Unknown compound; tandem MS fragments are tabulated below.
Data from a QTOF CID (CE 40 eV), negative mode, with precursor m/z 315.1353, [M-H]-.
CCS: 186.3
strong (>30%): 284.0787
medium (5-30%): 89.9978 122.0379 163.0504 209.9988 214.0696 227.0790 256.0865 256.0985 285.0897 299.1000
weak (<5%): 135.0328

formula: C17H20N2O4
smiles: CCOC(=O)c1ccc(NCc2ccc(OC)c(OC)c2)cn1
